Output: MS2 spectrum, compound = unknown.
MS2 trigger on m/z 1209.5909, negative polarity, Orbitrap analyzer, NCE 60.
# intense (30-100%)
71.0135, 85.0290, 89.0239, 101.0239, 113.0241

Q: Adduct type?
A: [M+HCOO]-
Q: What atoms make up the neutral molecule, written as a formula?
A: C56H92O25
Q: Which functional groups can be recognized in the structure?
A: alcohol, glycoside, steroid-type tetracycle
Q: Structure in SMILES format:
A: C1CC(OCCC(COC2OC(CO)C(OC3OC(CO)C(O)C(O)C3O)C(O)C2O)COC2OC(CO)C(OC3OC(CO)C(O)C(O)C3O)C(O)C2O)CC2=CCC3C(CCC4(C)C3CC3OC5(CCC(C)CO5)C(C)C34)C12C
Q: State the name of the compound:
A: Glyco-diosgenin
